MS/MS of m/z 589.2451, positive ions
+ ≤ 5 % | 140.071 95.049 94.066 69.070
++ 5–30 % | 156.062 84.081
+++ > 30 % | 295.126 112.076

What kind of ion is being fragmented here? [2M+H]+. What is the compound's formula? C15H16F2N2O2. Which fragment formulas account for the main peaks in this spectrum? 156.062 C8H8F2N+, 112.076 C6H10NO+, 84.081 C5H10N+. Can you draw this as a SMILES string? C1CCCC(=O)NC1C(=O)N1CCc2c(F)ccc(F)c21. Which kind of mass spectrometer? Bruker timsTOF Pro 2. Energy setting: 20/40/60 eV combined. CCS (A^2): 243.7.
